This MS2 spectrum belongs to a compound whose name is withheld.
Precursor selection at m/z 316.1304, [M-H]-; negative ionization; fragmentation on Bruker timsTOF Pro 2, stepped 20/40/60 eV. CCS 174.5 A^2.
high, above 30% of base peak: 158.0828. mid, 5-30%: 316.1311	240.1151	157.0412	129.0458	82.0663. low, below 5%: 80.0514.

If [M-H]- is correct, the neutral compound is 316.1304 + 1.0073 = 317.1377 Da.
Mass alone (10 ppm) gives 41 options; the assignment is C16H19N3O4, error +0.4 ppm, RDBE 9.
Fragment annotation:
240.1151 C14H14N3O-, loss of C2H4O3
158.0828 C7H12NO3-, loss of C9H6N2O
157.0412 C9H5N2O-, loss of C7H13NO3
129.0458 C8H5N2-, loss of C8H13NO4
82.0663 C5H8N-, loss of C11H10N2O4
Suggested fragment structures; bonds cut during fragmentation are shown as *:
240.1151 *CC1(*)CCCN1C(=O)Cc1c[nH]c2ncccc12
158.0828 *N1CCCC1(COC)C(=O)O
157.0412 *C(=O)Cc1c[nH]c2ncccc12
129.0458 *Cc1c[nH]c2ncccc12
Correct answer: COCC1(C(=O)O)CCCN1C(=O)Cc1c[nH]c2ncccc12 with formula C16H19N3O4
